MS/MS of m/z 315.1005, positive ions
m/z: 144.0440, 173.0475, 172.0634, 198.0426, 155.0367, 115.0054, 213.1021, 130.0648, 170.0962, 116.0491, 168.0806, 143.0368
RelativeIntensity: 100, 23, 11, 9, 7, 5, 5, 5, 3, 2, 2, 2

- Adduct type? [M+H]+
- Top-ranked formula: C16H15ClN4O
- Which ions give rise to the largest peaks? 198.0426 C8H9ClN3O+; 172.0634 C7H11ClN3+; 155.0367 C7H8ClN2+; 144.0440 C9H6NO+; 115.0054 C4H4ClN2+
- From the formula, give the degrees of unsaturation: 11
- Suggested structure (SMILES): O=C(c1cc2ccccc2[nH]1)N1CC(Cn2cc(Cl)cn2)C1
- Compound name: 2-{3-[(4-chloro-1H-pyrazol-1-yl)methyl]azetidine-1-carbonyl}-1H-indole
- Instrument: Orbitrap ID-X
- Energy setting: NCE 45
